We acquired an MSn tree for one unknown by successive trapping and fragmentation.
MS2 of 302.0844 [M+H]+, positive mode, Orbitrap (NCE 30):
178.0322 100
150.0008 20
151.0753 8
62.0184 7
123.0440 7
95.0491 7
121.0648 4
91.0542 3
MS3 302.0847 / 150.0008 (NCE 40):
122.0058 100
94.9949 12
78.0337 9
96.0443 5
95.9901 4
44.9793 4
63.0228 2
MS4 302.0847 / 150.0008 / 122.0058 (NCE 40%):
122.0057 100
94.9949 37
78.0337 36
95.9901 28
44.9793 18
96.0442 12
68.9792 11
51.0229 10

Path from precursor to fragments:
C16H16NO3S+, minus C9H12O2 gives C7H4NOS+, minus CO gives C6H4NS+
FORMULA: C16H15NO3S
SMILES: COc1ccccc1OCCSc1nc2ccccc2o1
